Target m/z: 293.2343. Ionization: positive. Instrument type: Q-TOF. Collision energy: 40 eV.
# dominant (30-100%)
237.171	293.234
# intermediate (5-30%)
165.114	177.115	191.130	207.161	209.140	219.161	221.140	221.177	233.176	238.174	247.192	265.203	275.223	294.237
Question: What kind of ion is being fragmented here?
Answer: [M+H]+
Question: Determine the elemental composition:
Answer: C16H28N4O
Question: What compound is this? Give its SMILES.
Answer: C(C)N(CCCC)c1cc(N2CCCC(CO)C2)ncn1
Question: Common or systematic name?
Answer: (1-{6-[butyl(ethyl)amino]pyrimidin-4-yl}piperidin-3-yl)methanol
